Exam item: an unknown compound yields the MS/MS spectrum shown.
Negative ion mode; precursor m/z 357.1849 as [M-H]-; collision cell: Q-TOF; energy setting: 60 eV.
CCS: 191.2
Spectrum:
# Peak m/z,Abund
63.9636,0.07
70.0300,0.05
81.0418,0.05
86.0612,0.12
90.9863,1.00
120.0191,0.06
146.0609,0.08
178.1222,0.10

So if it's [M-H]-, the molecule itself is 357.1849 + 1.0073 = 358.1922 Da.
Elemental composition C17H30N2O4S (-1.3 ppm, RDBE 4), picked from 53 formulas within 10 ppm.
Annotated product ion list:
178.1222 C11H16NO-, loss of C6H13NO3S
90.9863 C2H3O2S-, loss of C15H26N2O2
86.0612 C4H8NO-, loss of C13H21NO3S
70.0300 C3H4NO-, loss of C14H25NO3S
63.9636 O2S-, loss of C17H29N2O2
Proposed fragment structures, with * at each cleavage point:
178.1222 *CCC(=O)NCC1CCC(C*)CC1
90.9863 *CCS(*)(=O)=O
86.0612 *NC(=O)CCC
Compound: CCCC(=O)NCC1CCC(CNC(=O)C2CCCS2(=O)=O)CC1; Formula: C17H30N2O4S
